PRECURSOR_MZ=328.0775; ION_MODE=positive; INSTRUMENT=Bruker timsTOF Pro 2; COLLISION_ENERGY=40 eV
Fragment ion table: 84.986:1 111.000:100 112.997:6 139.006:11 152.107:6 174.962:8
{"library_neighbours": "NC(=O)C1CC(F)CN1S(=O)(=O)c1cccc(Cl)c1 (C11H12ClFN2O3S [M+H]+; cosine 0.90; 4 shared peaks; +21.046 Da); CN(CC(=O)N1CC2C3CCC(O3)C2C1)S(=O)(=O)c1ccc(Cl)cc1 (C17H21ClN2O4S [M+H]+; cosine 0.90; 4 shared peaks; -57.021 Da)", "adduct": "[M+H-H2O]+", "formula": "C15H20ClNO4S", "rdbe": "6", "name": "4-[1-(4-chlorobenzenesulfonyl)piperidin-2-yl]butanoic acid", "smiles": "O=C(O)CCCC1CCCCN1S(=O)(=O)c1ccc(Cl)cc1"}
